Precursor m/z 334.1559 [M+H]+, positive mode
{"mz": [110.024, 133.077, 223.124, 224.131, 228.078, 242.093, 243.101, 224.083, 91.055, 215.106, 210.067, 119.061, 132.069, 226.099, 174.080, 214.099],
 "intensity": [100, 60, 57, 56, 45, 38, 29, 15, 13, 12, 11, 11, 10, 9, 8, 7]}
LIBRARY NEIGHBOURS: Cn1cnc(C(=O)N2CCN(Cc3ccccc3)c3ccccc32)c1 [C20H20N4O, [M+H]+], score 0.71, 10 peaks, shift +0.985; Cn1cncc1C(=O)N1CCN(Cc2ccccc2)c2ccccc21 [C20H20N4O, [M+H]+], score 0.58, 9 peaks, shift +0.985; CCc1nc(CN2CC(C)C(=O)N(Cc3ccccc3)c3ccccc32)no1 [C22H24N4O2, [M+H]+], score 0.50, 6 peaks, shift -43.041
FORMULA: C20H19N3O2
FRAGMENTS: 228.078 C12H10N3O2+; 224.131 C15H16N2+; 223.124 C15H15N2+; 133.077 C8H9N2+; 110.024 C5H4NO2+
GROUPS: amide; aniline nitrogen; benzene ring
NAME: 1-benzyl-4-(5-methyl-1,3-oxazole-4-carbonyl)-1,2,3,4-tetrahydroquinoxaline
SMILES: Cc1ocnc1C(=O)N1CCN(Cc2ccccc2)c2ccccc21
INSTRUMENT: Bruker timsTOF Pro 2
COLLISION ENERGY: 40 eV
CCS: 176.5
